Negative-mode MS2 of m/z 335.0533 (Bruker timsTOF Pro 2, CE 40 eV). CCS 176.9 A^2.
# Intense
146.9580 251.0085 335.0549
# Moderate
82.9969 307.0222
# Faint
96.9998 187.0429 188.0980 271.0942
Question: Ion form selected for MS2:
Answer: [M-H]-
Question: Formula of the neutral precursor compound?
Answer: C15H16N2O3S2
Question: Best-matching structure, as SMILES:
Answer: O=C(Cc1ccc(NS(=O)(=O)c2cccs2)cc1)N1CCC1
